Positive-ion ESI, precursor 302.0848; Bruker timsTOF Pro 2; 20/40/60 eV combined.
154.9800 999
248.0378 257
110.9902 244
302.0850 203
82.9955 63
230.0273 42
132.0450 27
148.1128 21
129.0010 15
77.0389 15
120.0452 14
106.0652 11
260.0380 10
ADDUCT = [M+H]+
NEUTRAL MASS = 301.0773
CANDIDATE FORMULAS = C16H15NO3S (+0.9 ppm), C10H21Cl2N3OS (-2.4 ppm), C10H16N5O2PS (+4.3 ppm), C9H12FN7O2S (+6.0 ppm); 46 CHNOPSFCl formulas within 10 ppm
FORMULA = C16H15NO3S
RDBE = 10
SMILES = O=C(O)c1ccc(C(=O)N(CC2CC2)c2ccccc2)s1
